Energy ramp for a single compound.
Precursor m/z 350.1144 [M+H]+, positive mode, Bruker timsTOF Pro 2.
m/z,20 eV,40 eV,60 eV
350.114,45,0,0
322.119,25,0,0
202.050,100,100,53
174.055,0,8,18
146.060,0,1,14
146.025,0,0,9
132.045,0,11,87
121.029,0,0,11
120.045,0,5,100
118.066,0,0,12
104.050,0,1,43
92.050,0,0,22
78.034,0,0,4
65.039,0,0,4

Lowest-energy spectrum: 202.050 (C11H8NO3+) on top. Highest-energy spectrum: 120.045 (C7H6NO+) on top.
Question: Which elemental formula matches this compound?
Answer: C19H15N3O4
Question: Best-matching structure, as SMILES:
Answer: c1cc(C(=O)N2CC(=O)Nc3ccccc32)ccc1N1C(=O)CCC1=O
Question: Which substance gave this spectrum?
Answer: 1-[4-(3-oxo-1,2,3,4-tetrahydroquinoxaline-1-carbonyl)phenyl]pyrrolidine-2,5-dione
